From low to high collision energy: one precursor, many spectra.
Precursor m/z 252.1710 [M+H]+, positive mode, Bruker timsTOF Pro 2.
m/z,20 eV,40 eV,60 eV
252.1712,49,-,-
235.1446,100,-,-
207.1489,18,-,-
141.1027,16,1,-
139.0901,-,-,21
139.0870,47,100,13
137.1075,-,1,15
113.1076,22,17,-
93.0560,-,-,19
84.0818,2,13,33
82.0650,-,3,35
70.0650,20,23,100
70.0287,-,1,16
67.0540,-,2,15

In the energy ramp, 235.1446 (C13H19N2O2+) starts as the base peak and 70.0650 (C4H8N+) ends as it.
Fragments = 235.1446 C13H19N2O2+, 207.1489 C12H19N2O+, 141.1027 C7H13N2O+, 139.0870 C7H11N2O+, 137.1075 C8H13N2+, 113.1076 C6H13N2+, 93.0560 C6H7N+, 84.0818 C5H10N+
Formula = C13H21N3O2
Smiles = C1(N)(CC(=O)N2CCN(C3CC3)C(=O)C2)CCC1
